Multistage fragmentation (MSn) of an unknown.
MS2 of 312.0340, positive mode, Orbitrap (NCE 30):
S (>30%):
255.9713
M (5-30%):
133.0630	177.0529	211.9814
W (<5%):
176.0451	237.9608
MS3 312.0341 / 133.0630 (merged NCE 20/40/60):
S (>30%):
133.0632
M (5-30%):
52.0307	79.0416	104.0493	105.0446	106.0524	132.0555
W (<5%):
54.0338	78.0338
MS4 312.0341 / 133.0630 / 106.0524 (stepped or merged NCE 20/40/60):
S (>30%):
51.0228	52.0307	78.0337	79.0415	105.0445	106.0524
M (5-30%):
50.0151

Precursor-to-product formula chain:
C12H15BrN3O2+, minus C5H8BrO2 gives C7H7N3+, minus CHN gives C6H6N2+
adduct	[M+H]+
formula	C12H14BrN3O2
smiles	CC(C)(C)OC(=O)Nc1cc2cn[nH]c2cc1Br
